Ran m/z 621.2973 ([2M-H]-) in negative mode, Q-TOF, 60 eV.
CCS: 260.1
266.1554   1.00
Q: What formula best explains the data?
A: C19H21NO3
Q: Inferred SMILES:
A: CC(C)c1ccccc1C(=O)Nc1cccc(C(C)C(=O)O)c1
